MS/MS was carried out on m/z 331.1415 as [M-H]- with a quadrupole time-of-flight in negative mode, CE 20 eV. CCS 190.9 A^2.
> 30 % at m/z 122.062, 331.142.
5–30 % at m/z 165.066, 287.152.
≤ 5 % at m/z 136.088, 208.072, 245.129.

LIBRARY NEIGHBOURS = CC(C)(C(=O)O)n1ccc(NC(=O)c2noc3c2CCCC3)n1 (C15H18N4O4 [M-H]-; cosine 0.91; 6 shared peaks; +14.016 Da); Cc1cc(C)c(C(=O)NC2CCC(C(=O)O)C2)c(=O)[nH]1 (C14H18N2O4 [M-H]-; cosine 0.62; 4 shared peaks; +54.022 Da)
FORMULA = C16H20N4O4
PRECURSOR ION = C16H19N4O4-
GROUPS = carboxylic acid; amide; pyrazole
SMILES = C1CCc2c(C(=O)Nc3ccn(C(CCC)C(=O)O)n3)noc2C1
